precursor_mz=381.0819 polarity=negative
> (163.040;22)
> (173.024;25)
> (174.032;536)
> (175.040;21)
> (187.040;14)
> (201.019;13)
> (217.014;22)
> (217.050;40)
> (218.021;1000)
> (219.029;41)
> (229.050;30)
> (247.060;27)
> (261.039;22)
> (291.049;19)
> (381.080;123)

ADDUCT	[M-H]-
NEUTRAL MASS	382.0900
CANDIDATE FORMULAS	C17H18O10 (-2.1 ppm), C14H18F3N2O5P (-3.6 ppm), C11H24Cl2N2O8 (-4.7 ppm); 93 CHNOPSFCl formulas within 5 ppm
FORMULA	C17H18O10
FRAGMENTS	229.050 C13H9O4-, 219.029 C11H7O5-, 218.021 C11H6O5-, 217.050 C12H9O4-, 174.032 C10H6O3-
NEUTRAL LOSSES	C6H10O5 (an anhydrohexose) to 219.029
CLASS	Carbohydrates and carbohydrate conjugates
SMILES	O=C(O)c1cc(O)c2cccc(O)c2c1OC1OC(CO)C(O)C(O)C1O
INSTRUMENT	Orbitrap ID-X
COLLISION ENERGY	merged NCE 20/30/60
